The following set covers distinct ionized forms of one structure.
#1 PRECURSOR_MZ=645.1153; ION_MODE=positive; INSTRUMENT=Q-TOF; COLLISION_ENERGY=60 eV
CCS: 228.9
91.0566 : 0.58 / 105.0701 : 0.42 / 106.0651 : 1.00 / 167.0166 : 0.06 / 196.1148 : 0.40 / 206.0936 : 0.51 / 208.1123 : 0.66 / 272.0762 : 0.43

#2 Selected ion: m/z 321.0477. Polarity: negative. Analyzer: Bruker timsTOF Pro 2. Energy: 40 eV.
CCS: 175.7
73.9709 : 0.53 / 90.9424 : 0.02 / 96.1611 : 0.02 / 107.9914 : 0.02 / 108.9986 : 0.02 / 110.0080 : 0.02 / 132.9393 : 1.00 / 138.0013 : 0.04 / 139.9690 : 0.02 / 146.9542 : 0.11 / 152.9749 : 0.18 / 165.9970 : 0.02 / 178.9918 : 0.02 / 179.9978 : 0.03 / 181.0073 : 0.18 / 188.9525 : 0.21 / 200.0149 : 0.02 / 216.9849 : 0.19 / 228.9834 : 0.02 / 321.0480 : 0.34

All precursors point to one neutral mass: 322.0540 from 645.1153 as [2M+H]+, 322.0550 from 321.0477 as [M-H]-.
FORMULA	C15H15ClN2O2S
FRAGMENTS	from the [2M+H]+ precursor, 105.0701 C8H9+
SMILES	C=CCN(CCc1ccccc1)C(=O)c1snc(O)c1Cl
